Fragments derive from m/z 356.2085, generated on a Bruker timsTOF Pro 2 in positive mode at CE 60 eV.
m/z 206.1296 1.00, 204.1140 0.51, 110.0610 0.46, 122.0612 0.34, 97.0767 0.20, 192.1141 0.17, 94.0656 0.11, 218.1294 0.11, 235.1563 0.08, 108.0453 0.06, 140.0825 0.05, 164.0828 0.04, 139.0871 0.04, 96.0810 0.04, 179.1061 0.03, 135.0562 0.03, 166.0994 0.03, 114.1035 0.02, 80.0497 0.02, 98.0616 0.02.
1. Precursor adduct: [M+H]+
2. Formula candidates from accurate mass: C10H27FN9O2P (+0.8 ppm), C19H25N5O2 (+1.1 ppm), C14H31FN3O4P (-6.8 ppm), C12H30FN7S2 (+6.8 ppm), C17H35Cl2NO2 (-9.2 ppm); 33 CHNOPSFCl formulas within 10 ppm
3. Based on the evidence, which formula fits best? C19H25N5O2
4. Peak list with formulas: 206.1296 C11H16N3O+, 204.1140 C11H14N3O+, 192.1141 C10H14N3O+, 122.0612 C7H8NO+, 110.0610 C6H8NO+
5. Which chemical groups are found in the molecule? amide; pyrrolidine; pyrimidine
6. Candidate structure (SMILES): Cc1cc(C)c(C(=O)N2CCC(c3cc(O)nc(N4CCCC4)n3)C2)[nH]1
